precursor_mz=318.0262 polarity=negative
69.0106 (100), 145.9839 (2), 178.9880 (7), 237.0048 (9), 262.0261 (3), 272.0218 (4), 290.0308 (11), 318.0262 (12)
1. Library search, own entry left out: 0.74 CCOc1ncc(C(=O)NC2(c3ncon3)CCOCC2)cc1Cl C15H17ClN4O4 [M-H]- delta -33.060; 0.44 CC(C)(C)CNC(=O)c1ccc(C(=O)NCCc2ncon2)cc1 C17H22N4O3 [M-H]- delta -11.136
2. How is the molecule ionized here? [M-H]-
3. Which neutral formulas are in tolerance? C12H9ClF3N3O2 (-0.2 ppm), C17H12Cl2FN (+1.2 ppm), C10H13F4NO2S2 (+3.4 ppm), C11H9N7OS2 (+7.8 ppm), C9H7F2N5O6 (-9.3 ppm); 74 CHNOPSFCl formulas within 10 ppm
4. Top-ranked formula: C12H9ClF3N3O2
5. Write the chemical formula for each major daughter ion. 290.0308 C11H8ClF3N3O-, 178.9880 C7H3ClF3-, 69.0106 C2HN2O-
6. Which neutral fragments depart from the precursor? CO (carbon monoxide) to 290.0308
7. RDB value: 8
8. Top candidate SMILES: CC(NC(=O)c1cc(Cl)cc(C(F)(F)F)c1)c1ncon1
9. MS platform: Bruker timsTOF Pro 2
10. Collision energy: 20/40/60 eV combined
11. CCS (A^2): 165.8
